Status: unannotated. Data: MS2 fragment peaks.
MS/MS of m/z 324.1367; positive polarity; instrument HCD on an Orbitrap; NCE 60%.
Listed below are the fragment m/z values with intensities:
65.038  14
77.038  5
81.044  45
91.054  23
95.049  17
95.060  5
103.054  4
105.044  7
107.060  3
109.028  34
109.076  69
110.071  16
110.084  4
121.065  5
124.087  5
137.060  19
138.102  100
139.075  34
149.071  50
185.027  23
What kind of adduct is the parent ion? [M+H]+
Deduce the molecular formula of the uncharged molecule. C15H21N3O3S
Deduced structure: CCOc1ccc(S(=O)(=O)N(C)Cc2cnn(CC)c2)cc1
